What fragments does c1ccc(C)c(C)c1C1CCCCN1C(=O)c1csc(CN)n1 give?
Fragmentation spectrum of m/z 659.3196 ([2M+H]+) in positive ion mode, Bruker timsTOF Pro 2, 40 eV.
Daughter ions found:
141.0068 7
158.0373 6
173.1327 100
174.1402 6
